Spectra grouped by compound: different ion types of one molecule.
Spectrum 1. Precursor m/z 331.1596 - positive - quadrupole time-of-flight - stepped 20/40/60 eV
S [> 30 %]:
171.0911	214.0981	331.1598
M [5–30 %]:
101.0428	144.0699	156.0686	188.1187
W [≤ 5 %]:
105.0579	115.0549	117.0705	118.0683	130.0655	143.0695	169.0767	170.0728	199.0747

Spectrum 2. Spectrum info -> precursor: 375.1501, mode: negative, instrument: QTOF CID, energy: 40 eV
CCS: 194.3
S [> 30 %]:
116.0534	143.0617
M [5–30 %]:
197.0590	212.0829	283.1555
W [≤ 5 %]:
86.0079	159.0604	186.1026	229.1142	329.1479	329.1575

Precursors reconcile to 330.1523 from 331.1596 as [M+H]+; 330.1519 from 375.1501 as [M+HCOO]-.
1. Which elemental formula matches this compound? C17H22N4OS
2. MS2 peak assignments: from the [M+HCOO]- precursor, 283.1555 C16H19N4O-, 212.0829 C12H10N3O-, 143.0617 C9H7N2-, 116.0534 C5H10NS-
3. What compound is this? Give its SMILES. C1CSCCC1NC(=O)NC(C)c1cccc(-n2ccnc2)c1
